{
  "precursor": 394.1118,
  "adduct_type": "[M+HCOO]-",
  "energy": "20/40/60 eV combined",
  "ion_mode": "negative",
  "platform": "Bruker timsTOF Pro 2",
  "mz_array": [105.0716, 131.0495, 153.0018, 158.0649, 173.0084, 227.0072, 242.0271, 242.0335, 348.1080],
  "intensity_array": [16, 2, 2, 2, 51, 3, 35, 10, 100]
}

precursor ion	C19H21FNO5S-
fragments	348.1080 C18H19FNO3S-; 173.0084 C7H6FO2S-
formula	C18H20FNO3S
groups	amide; sulfone; benzene ring; aryl fluoride
smiles	Cc1cccc(CC(=O)NC(C)c2ccc(S(C)(=O)=O)c(F)c2)c1
